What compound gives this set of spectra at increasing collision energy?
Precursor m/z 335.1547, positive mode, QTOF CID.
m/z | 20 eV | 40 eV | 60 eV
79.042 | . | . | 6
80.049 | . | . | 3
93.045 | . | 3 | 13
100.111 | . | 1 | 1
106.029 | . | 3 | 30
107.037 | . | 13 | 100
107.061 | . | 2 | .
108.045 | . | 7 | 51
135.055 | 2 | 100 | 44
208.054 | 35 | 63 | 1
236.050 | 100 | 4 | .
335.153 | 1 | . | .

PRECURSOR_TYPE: [M+H]+
Provide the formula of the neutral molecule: C16H22N4O2S
Structure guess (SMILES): Cc1occc1-c1nnc(SCC(=O)N2CCC(C)CC2)n1C
